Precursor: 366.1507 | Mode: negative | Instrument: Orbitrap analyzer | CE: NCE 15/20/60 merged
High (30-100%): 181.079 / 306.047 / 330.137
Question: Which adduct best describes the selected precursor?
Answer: [M+Cl]-
Question: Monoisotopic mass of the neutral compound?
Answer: 331.1808
Question: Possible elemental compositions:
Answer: C17H22FN5O (+1.4 ppm), C14H23F2N5O2 (-2.1 ppm), C9H26FN7O3S (+3.4 ppm), C16H27ClFN3O (-4.1 ppm), C20H21N5 (+4.8 ppm); 11 CHNOPSFCl formulas within 5 ppm
Question: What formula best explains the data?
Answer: C17H22FN5O
Question: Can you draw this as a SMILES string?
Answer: Cc1nccc(CNC(=O)NC(C)c2cc(F)ccc2N(C)C)n1
Question: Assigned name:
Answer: 1-{1-[2-(dimethylamino)-5-fluorophenyl]ethyl}-3-[(2-methylpyrimidin-4-yl)methyl]urea
